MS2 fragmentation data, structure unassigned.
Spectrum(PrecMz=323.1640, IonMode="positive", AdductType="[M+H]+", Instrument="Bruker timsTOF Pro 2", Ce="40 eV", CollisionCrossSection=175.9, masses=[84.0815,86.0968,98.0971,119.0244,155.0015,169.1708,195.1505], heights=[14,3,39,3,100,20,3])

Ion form [M+H]+; neutral M computed as 323.1640 - 1.0073 = 322.1567.
formula_candidates=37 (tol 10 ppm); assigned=C16H23ClN4O; error=+2.1 ppm; rdbe=7
Working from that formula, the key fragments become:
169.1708 C10H21N2+, loss of C6H3ClN2O
155.0015 C6H4ClN2O+, loss of C10H20N2
98.0971 C6H12N+, loss of C10H12ClN3O
84.0815 C5H10N+, loss of C11H14ClN3O; tetrahydropyridinium (piperidine type)
Substructures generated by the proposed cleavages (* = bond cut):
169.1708 *N1CCC(CN2CCCCC2)C1
155.0015 *C(=O)Nc1cncc(Cl)c1
98.0971 *CN1CCCCC1
84.0815 *N1CCCCC1
So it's O=C(Nc1cncc(Cl)c1)N1CCC(CN2CCCCC2)C1, which fits C16H23ClN4O.
